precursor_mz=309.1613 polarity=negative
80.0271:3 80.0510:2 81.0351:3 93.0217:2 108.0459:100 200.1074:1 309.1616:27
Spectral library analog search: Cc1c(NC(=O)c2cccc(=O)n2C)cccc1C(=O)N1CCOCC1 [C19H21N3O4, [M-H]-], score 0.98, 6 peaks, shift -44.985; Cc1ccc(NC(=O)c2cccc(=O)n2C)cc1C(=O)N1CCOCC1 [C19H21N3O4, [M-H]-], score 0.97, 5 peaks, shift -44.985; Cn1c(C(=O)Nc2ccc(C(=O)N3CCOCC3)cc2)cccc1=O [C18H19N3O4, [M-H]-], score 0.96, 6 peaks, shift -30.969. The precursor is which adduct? [M-H]-. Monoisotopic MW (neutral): 310.1681. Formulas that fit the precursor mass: C10H24FN6O2P (+1.1 ppm), C19H22N2O2 (+1.4 ppm), C14H25F3N2S (-1.5 ppm), C12H19FN8O (+6.4 ppm), C11H27ClN6S (-6.7 ppm); 25 CHNOPSFCl formulas within 10 ppm. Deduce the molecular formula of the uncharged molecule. C19H22N2O2. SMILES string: c1ccccc1C(NC(=O)c1cccc(=O)n1C)C1CCCC1. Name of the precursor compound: N-[cyclopentyl(phenyl)methyl]-1-methyl-6-oxo-1,6-dihydropyridine-2-carboxamide. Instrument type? Bruker timsTOF Pro 2. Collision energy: stepped 20/40/60 eV. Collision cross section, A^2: 179.4.
